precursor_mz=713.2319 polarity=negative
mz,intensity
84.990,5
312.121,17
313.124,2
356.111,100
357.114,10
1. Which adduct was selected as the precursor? [2M-H]-
2. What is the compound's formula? C17H18F3NO4
3. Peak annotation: 356.111 C17H17F3NO4-, 84.990 CF3O-
4. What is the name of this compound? 1-{2-[2-(trifluoromethoxy)phenyl]cyclopropanecarbonyl}piperidine-3-carboxylic acid
5. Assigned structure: O=C(O)C1CCCN(C(=O)C2CC2c2ccccc2OC(F)(F)F)C1
6. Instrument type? Bruker timsTOF Pro 2
7. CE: stepped 20/40/60 eV
8. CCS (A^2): 251.0
